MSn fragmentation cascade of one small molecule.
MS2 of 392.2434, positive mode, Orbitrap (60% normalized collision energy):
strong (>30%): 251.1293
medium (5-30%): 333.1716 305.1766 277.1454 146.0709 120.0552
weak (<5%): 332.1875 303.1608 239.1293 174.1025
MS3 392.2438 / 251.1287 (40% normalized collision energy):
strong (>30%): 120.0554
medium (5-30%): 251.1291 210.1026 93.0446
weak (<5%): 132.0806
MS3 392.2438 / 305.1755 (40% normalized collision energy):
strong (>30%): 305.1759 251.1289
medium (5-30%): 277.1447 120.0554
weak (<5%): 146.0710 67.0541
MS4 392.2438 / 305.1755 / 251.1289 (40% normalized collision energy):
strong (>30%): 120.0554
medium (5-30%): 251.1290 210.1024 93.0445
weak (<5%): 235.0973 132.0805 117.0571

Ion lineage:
C23H30N5O+, minus C8H15NO gives C15H15N4+
C23H30N5O+, minus C4H9NO gives C19H21N4+, minus C4H6 gives C15H15N4+
Adduct	[M+H]+
Formula	C23H29N5O
Smiles	Cc1ccc(-c2cc3c(N4CCC(C(=O)NC(C)C)CC4)nccn3n2)c(C)c1
Name	1-[2-(2,4-DIMETHYLPHENYL)PYRAZOLO[1,5-A]PYRAZIN-4-YL]-N-(PROPAN-2-YL)PIPERIDINE-4-CARBOXAMIDE
